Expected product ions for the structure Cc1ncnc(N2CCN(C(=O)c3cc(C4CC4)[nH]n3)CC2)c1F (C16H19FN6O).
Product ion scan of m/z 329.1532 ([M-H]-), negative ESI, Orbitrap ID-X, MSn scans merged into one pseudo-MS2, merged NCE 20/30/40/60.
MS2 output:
329.153 ... 52 [C16H18FN6O-]
309.148 ... 5 [C16H17N6O-]
240.089 ... 32
202.099 ... 4 [C11H12N3O-]
199.050 ... 10
195.069 ... 13 [C8H8FN4O-]
176.083 ... 56 [C9H10N3O-]
159.031 ... 3
133.077 ... 4 [C8H9N2-]
126.047 ... 100 [C5H5FN3-]
107.061 ... 30 [C6H7N2-]
106.041 ... 6 [C5H4N3-]
99.036 ... 3 [C4H4FN2-]
66.035 ... 16 [C4H4N-]
65.014 ... 13 [C3HN2-]
64.007 ... 3 [C3N2-]
58.010 ... 20
41.998 ... 25 [CNO-]
41.014 ... 4
40.019 ... 14 [C2H2N-]
